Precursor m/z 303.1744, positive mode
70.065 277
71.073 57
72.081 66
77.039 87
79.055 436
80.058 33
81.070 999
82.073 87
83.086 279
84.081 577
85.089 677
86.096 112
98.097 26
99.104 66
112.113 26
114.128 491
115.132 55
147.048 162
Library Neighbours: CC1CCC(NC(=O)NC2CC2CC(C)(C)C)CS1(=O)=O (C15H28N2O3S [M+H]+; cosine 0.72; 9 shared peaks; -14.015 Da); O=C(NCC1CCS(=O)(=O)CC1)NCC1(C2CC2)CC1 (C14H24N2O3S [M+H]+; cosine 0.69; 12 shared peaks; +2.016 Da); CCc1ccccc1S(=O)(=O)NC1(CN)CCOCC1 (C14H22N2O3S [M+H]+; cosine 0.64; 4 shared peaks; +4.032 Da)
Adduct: [M+H]+
Formula: C14H26N2O3S
Fragments: 85.089 C5H11N+, 84.081 C5H10N+, 81.070 C6H9+
Rdbe: 3
Smiles: CC(N(C)C(=O)NCC1CCS(=O)(=O)CC1)C1(C)CC1
Instrument: Bruker timsTOF Pro 2
Collision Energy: 60 eV
Ccs: 171.7
